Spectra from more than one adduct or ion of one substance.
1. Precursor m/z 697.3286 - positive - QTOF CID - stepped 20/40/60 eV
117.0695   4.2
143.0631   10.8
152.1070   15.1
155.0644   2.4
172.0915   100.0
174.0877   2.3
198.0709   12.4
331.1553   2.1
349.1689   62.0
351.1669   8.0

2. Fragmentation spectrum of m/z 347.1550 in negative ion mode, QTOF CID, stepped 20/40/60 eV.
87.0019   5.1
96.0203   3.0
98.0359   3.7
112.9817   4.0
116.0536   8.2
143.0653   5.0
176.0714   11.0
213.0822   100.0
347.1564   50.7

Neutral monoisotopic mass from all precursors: 348.1607 from 697.3286 as [2M+H]+; 348.1623 from 347.1550 as [M-H]-.
Formula: C17H24N4O2S
Fragments: from the [2M+H]+ precursor, 198.0709 C8H12N3OS+, 172.0915 C7H14N3S+, 152.1070 C9H14NO+, 143.0631 C6H11N2S+, 117.0695 C9H9+
Smiles: CC(C)(C)c1nnc(CNC(=O)NC(CO)Cc2ccccc2)s1
